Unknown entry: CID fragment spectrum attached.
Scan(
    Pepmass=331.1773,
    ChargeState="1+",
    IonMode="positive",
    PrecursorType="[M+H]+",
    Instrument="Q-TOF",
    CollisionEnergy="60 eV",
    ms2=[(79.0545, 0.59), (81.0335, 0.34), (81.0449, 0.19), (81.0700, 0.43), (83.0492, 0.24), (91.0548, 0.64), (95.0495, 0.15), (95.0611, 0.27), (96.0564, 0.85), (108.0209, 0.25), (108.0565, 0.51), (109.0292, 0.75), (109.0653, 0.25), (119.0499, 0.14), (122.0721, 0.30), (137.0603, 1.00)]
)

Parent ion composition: C17H23N4O3+. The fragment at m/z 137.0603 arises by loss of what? C9H14N4O. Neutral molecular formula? C17H22N4O3. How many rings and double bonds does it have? 9. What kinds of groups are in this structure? amide, aniline nitrogen, furan, pyrimidine. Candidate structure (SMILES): C1OCCC(NC(=O)c2ccoc2CCC)C1Nc1ccncn1.
